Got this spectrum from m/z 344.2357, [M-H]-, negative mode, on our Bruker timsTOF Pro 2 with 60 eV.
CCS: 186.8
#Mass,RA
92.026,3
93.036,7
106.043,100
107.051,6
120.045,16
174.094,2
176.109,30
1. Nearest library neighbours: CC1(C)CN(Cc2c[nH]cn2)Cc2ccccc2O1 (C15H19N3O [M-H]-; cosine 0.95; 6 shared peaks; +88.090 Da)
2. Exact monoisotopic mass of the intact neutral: 345.2416
3. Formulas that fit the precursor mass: C20H31N3O2 (+3.9 ppm), C15H32ClN7 (+6.4 ppm), C15H31F4N3O (+7.7 ppm), C13H28FN9O (+8.4 ppm), C12H30F3N7O (-9.9 ppm); 14 CHNOPSFCl formulas within 10 ppm
4. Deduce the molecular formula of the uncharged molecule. C20H31N3O2
5. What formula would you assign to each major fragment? 176.109 C11H14NO-; 120.045 C7H6NO-; 93.036 C6H5O-
6. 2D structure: CC1CCCCN1CCNC(=O)N(Cc1cccc(O)c1)CC1CC1
7. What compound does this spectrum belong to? 1-(cyclopropylmethyl)-1-[(3-hydroxyphenyl)methyl]-3-[2-(2-methylpiperidin-1-yl)ethyl]urea
